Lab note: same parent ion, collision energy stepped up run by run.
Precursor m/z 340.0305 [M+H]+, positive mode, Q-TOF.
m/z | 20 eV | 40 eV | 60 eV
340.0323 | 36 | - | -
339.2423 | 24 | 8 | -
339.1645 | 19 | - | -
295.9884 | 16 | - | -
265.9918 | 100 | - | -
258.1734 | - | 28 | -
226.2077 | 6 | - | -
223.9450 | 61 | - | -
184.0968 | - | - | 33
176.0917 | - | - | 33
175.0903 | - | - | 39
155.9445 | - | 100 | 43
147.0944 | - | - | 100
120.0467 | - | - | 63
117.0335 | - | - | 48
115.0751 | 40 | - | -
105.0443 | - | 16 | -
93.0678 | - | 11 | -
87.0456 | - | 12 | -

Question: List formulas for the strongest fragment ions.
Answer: 265.9918 C10H9BrN3O+; 223.9450 C7H3BrN3O+; 155.9445 C5H3BrN+; 115.0751 C6H11O2+; 105.0443 C6H5N2+; 87.0456 C4H7O2+
Question: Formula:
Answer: C13H14BrN3O3
Question: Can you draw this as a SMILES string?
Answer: CCOC1(c2nnc(-c3ccncc3Br)o2)CCOC1
